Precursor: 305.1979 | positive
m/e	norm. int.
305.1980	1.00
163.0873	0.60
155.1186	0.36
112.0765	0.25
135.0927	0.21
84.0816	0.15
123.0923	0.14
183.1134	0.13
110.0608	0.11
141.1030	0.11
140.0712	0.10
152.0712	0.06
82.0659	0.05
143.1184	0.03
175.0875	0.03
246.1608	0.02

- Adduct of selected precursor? [M+H]+
- Molecular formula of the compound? C16H24N4O2
- The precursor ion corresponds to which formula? C16H25N4O2+
- Peak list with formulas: 183.1134 C9H15N2O2+; 163.0873 C9H11N2O+; 155.1186 C8H15N2O+; 135.0927 C8H11N2+; 123.0923 C7H11N2+; 112.0765 C6H10NO+; 110.0608 C6H8NO+; 84.0816 C5H10N+
- Key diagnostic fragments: 84.0816 = tetrahydropyridinium (piperidine type)
- Which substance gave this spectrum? N-methyl-1-[2-(4,5,6,7-tetrahydro-1H-1,3-benzodiazol-1-yl)acetyl]piperidine-3-carboxamide
- Structure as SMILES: CNC(=O)C1CCCN(C(=O)Cn2cnc3c2CCCC3)C1
- Instrument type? Bruker timsTOF Pro 2
- Which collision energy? 40 eV
- CCS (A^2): 173.1
